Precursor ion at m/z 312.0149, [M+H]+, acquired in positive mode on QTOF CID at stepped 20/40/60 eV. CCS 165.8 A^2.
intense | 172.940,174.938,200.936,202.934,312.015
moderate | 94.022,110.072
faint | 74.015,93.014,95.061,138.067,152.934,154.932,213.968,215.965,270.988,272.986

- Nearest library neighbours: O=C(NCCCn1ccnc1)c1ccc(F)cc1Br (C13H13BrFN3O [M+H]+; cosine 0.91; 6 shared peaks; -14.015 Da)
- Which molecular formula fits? C12H11BrFN3O
- SMILES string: CN(C(=O)c1ccc(F)c(Br)c1)c1cnn(C)c1
